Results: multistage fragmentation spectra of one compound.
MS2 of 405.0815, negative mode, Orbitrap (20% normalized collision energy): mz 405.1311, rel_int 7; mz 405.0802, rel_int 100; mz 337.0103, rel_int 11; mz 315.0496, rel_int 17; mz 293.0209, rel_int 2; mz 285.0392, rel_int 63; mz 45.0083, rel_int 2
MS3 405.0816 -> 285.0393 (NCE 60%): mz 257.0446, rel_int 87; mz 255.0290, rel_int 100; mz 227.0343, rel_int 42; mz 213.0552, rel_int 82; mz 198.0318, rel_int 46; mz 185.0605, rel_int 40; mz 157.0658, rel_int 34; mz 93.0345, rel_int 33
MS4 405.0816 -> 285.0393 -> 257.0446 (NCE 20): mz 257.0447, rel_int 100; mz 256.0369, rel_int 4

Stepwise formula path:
C19H17O10- -(C4H8O4)-> C15H9O6- -(CO)-> C14H9O5-
Question: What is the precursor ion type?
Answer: [M-H]-
Question: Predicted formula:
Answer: C19H18O10
Question: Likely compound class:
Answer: 1-benzopyrans
Question: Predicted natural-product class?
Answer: Shikimates and Phenylpropanoids / Xanthones / Plant xanthones
Question: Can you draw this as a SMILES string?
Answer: C1(O)C(c2c(O)cc(O)c3c(=O)c4cc(O)ccc4oc23)OC(CO)C(O)C1O
Question: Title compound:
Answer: Lancerin
